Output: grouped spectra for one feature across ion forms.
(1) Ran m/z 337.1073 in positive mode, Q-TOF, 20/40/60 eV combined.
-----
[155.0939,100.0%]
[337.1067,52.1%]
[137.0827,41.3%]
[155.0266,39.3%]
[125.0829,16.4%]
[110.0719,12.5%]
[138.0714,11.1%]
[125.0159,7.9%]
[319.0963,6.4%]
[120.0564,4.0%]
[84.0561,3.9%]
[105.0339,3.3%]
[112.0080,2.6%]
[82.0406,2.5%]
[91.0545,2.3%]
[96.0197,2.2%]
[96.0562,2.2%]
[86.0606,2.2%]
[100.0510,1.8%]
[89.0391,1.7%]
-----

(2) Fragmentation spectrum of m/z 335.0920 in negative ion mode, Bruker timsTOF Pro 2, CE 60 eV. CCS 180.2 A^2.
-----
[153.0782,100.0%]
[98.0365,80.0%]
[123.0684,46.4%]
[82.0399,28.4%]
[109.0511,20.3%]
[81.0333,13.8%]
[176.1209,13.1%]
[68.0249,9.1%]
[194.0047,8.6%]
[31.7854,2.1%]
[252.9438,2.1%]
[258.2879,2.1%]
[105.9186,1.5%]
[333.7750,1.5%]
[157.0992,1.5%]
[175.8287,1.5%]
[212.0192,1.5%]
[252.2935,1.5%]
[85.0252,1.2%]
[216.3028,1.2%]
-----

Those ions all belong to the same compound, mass 336.1000 from 337.1073 as [M+H]+, 336.0993 from 335.0920 as [M-H]-.
Which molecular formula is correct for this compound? C15H17ClN4O3
Fragment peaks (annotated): from the [M+H]+ precursor, 155.0939 C6H11N4O+; 155.0266 C8H8ClO+; 137.0827 C6H9N4+; 125.0829 C5H9N4+; 110.0719 C5H8N3+
Structure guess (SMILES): COc1cc(CC(=O)NC2CCOC2c2ncn[nH]2)ccc1Cl
